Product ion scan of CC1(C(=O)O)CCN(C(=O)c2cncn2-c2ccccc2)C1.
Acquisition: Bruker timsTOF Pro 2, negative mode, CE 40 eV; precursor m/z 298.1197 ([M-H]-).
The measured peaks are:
m/z 254.1310  2 <C15H16N3O->; 186.0668  51; 183.0105  4; 160.1146  5; 143.0614  100 <C9H7N2->; 116.0523  4; 92.0500  68 <C6H6N->; 67.0293  10 <C3H3N2->.
CCS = 179.8
